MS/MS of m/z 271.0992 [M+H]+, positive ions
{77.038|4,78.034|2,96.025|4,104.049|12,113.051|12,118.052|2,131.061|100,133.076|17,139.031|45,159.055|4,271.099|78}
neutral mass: 270.0917
formula: C14H11FN4O
fragments: 159.055 C9H7N2O+, 139.031 C6H4FN2O+, 133.076 C8H9N2+, 131.061 C8H7N2+, 113.051 C5H6FN2+, 96.025 C5H3FN+
groups: amide, pyridine, aryl fluoride
smiles: O=C(Cc1c[nH]c2ncccc12)Nc1cncc(F)c1
instrument: Bruker timsTOF Pro 2
collision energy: stepped 20/40/60 eV
ccs: 169.3
